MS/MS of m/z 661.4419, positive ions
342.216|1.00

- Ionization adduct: [2M+Na]+
- Which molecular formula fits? C18H29N3O2
- Which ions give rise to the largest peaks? 342.216 C18H29N3NaO2+
- Instrument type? Bruker timsTOF Pro 2
- CE: 60 eV
- CCS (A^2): 273.8
